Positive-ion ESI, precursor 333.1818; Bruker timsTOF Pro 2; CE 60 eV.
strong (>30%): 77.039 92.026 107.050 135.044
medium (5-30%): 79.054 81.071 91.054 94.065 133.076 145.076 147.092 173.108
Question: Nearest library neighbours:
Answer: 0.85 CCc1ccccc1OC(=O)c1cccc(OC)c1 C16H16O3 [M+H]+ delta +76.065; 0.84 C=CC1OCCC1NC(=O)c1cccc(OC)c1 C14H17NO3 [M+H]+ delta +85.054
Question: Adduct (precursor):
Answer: [M+H]+
Question: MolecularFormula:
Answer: C18H24N2O4
Question: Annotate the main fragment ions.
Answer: 135.044 C8H7O2+; 107.050 C7H7O+; 77.039 C6H5+
Question: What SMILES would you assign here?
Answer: C(NC(=O)c1cccc(OC)c1)C(=O)NC1(C)CCOC1C1CC1
